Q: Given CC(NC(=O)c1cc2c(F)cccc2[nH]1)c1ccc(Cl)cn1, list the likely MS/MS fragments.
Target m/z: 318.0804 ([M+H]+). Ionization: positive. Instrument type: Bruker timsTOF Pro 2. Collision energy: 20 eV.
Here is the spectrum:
ProductMz = 318.081 301.055 275.075 183.033 179.063 162.036 157.053 140.027
RelativeIntensity = 430 136 33 52 112 294 319 1000
Ion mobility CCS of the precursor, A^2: 174.9
